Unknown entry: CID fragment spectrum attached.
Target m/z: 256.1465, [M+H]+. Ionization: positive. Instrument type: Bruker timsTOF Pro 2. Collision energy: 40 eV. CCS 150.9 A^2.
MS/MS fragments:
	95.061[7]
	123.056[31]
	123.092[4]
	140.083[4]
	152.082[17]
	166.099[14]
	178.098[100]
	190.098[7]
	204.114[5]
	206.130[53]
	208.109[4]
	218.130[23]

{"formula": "C12H18FN3O2", "smiles": "COc1cc(C)nc(N2CCCC(F)(CO)C2)n1"}
